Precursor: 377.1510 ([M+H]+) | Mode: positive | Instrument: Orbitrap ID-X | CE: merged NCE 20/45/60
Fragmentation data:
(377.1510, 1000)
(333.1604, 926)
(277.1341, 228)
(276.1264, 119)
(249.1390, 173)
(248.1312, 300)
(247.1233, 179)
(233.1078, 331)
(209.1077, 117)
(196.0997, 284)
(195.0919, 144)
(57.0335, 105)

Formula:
C22H20N2O4
Identify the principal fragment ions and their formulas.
333.1604 C21H21N2O2+; 277.1341 C18H17N2O+; 276.1264 C18H16N2O+; 249.1390 C17H17N2+; 248.1312 C17H16N2+; 247.1233 C17H15N2+; 233.1078 C16H13N2+; 57.0335 C3H5O+
Neutral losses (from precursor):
CO2 (carbon dioxide) to 333.1604
Which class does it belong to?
Camptothecins
Give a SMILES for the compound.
CCc1c2c(nc3ccccc13)-c1cc3c(c(=O)n1C2)COC(=O)C3(O)CC
Compound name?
7-Ethylcamptothecin
